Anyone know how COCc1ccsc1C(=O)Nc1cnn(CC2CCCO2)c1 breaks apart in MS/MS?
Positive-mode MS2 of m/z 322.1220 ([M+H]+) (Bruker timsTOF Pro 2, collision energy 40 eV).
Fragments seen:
strong (>30%): 206.0386 179.0285
medium (5-30%): 290.0966 218.0387 191.0273 189.0133 188.0281 178.0421 177.0128 164.0169 163.0329 155.0163 152.0171 150.0016 125.0060 122.0353 85.0654 67.0547
weak (<5%): 161.0171 136.0511
CCS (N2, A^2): 178.4
